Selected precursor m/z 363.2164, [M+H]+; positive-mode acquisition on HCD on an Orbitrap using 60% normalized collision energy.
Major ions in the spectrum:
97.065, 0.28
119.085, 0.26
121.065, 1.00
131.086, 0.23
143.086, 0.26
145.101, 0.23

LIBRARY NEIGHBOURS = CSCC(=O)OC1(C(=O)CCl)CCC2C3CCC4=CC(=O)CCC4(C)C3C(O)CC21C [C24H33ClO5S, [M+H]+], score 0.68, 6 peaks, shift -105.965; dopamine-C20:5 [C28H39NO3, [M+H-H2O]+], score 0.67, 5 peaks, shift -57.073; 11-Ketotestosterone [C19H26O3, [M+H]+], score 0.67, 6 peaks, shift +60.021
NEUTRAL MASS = 362.2093
FORMULA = C21H30O5
FRAGMENTS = 145.101 C11H13+, 143.086 C11H11+, 131.086 C10H11+, 121.065 C8H9O+, 119.085 C9H11+, 97.065 C6H9O+
CLASS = Hydroxysteroids
NP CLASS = Terpenoids > Steroids > Pregnane steroids
SMILES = CC12CCC(=O)C=C1CCC1C2C(O)CC2(C)C1CCC2(O)C(=O)CO
NAME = hydrocortisone
MAIN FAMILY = Hominidae
